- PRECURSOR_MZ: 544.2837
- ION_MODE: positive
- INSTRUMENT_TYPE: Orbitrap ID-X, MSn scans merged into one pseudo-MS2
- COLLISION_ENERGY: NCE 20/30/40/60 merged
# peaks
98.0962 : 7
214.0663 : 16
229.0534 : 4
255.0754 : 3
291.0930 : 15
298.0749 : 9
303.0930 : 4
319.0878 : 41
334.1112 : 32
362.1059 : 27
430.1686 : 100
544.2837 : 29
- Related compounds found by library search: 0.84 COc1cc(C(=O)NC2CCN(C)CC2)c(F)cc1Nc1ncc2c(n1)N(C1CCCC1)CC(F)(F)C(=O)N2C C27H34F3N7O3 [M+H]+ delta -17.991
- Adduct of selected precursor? [M+H]+
- Neutral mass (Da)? 543.2769
- Formula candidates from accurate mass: C27H35F2N7O3 (-1.0 ppm), C21H43ClFN7O4S (-1.0 ppm), C19H42ClF4N7O2S (+3.5 ppm), C34H38FNO4 (-3.8 ppm), C26H43Cl2N5O3 (+3.9 ppm); 122 CHNOPSFCl formulas within 5 ppm
- What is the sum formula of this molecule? C27H35F2N7O3
- Class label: Pyrimidodiazepines
- Structure, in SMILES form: COc1cc(C(=O)NC2CCN(C)CC2)ccc1Nc1ncc2c(n1)N(C1CCCC1)CC(F)(F)C(=O)N2C
